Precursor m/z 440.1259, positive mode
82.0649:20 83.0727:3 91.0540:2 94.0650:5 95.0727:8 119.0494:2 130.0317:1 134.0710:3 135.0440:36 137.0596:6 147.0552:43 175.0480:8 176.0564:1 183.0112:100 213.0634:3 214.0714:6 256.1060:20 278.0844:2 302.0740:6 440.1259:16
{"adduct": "[M+H]+", "neutral_mass": "439.1177", "formula": "C20H20F3N3O3S", "fragments": "256.1060 C12H13F3N3+, 183.0112 C8H7O3S+, 175.0480 C7H6F3N2+, 95.0727 C6H9N+, 82.0649 C5H8N+", "smiles": "O=S(=O)(c1ccc2c(c1)CCO2)N1CCC2CN(c3ccc(C(F)(F)F)cn3)CC21", "instrument": "Orbitrap ID-X", "collision_energy": "NCE 45%"}
